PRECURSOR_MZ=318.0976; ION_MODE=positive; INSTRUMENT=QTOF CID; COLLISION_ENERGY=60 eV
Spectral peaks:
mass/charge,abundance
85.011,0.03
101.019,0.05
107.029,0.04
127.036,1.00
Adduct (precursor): [M+H]+
Which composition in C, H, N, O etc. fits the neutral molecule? C14H17F2NO3S
Proposed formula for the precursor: C14H18F2NO3S+
Formula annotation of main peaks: 127.036 C7H5F2+; 107.029 C7H4F+
In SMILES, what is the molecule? CC(CNC(=O)C1CCS(=O)(=O)C1)c1ccc(F)cc1F
